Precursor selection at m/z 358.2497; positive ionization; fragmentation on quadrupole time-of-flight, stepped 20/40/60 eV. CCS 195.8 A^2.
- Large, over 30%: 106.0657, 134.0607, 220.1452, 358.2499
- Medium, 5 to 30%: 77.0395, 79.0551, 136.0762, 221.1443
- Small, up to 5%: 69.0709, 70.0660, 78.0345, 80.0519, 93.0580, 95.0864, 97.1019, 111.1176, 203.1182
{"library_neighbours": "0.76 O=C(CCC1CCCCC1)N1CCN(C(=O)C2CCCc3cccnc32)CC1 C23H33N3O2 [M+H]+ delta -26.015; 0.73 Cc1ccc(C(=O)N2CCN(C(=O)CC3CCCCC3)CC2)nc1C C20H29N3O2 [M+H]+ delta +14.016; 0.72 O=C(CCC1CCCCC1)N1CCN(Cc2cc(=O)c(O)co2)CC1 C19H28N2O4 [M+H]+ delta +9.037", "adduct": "[M+H]+", "formula": "C21H31N3O2", "fragments": "221.1443 C13H19NO2+; 220.1452 C12H18N3O+; 136.0762 C8H10NO+; 134.0607 C8H8NO+; 106.0657 C7H8N+", "smiles": "CCc1cncc(C(=O)N2CCC(NC(=O)CC3CCCC(C)C3)C2)c1"}
